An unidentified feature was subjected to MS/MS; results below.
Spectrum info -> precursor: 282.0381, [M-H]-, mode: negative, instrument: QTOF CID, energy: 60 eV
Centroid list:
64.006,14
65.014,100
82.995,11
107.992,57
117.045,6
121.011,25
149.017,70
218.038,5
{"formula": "C11H13N3O2S2", "smiles": "c1(-c2cccs2)cc(C(=O)NCCS(C)=O)[nH]n1"}
